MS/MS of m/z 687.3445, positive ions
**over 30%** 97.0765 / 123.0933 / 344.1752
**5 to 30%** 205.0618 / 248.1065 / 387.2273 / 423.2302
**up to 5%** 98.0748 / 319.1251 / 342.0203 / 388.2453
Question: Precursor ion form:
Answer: [2M+H]+
Question: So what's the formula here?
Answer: C14H25N5O3S
Question: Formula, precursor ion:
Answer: C28H51N10O6S2+
Question: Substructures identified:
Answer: sulfonamide; urea; piperidine; pyrazole
Question: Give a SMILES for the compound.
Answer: Cc1c(C(C)NC(=O)NC2CCN(S(C)(=O)=O)CC2)cnn1C
Question: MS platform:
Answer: Bruker timsTOF Pro 2
Question: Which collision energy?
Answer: 40 eV
Question: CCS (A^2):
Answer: 242.7
